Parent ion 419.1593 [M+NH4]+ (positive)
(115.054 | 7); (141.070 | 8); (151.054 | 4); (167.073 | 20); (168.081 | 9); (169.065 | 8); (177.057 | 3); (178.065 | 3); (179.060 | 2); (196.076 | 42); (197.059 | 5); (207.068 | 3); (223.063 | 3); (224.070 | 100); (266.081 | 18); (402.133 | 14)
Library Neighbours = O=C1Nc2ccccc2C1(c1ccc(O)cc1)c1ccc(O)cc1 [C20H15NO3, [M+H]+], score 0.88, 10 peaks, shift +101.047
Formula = C24H19NO5
Fragments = 266.081 C16H12NO3+, 224.070 C14H10NO2+, 196.076 C13H10NO+
Class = Benzenoids > Phenol esters
Groups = ester; lactam; benzene ring
Smiles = c1(C2(c3ccc(OC(C)=O)cc3)C(=O)Nc3ccccc32)ccc(OC(C)=O)cc1
Name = Oxyphenisatin acetate
Instrument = Orbitrap ID-X, MSn scans merged into one pseudo-MS2
Collision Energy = stepped or merged NCE 15/20/40/60
